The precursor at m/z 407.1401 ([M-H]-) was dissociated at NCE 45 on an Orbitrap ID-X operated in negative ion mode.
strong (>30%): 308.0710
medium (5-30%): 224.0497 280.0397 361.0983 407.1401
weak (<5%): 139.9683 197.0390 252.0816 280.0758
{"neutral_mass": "408.1467", "precursor_ion": "C18H23N4O5S-", "fragments": "361.0983 C16H17N4O4S-, 280.0758 C12H14N3O3S-, 224.0497 C9H10N3O2S-", "neutral_losses": "C2H6O (ethanol) to 361.0983", "formula": "C18H24N4O5S", "rdbe": "9", "groups": "ester, amide, piperidine, pyrimidine", "smiles": "CCCCn1c(=O)[nH]c2c(C(=O)N3CCC(C(=O)OCC)CC3)snc2c1=O"}
